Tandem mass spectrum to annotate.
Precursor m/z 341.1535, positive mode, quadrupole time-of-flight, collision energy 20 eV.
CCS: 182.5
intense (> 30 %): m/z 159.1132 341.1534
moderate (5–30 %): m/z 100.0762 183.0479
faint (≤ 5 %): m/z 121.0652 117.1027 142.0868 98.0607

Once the [M+H]+ adduct is accounted for, M = 341.1535 - 1.0073 = 340.1462 Da.
Taking C16H24N2O4S from the 58 candidates at 10 ppm (+1.6 ppm error, RDBE 6).
Peak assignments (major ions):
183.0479 C9H11O2S+, loss of C7H14N2O2
159.1132 C7H15N2O2+, loss of C9H10O2S
100.0762 C5H10NO+, loss of C11H15NO3S; methylene-morpholinium
Spectrum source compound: C1CN(C(C)c2ccc(S(C)(=O)=O)cc2)CC(CNC(C)=O)O1, C16H24N2O4S.
